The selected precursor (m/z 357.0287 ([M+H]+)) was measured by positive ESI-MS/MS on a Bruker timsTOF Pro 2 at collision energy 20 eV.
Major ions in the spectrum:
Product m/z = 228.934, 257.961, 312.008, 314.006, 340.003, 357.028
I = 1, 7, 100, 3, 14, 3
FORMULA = C12H12ClF3N2O3S
SMILES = O=C(N)C1CCN(S(=O)(=O)c2c(F)cc(F)c(Cl)c2F)CC1
NAME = 1-(3-chloro-2,4,6-trifluorobenzenesulfonyl)piperidine-4-carboxamide
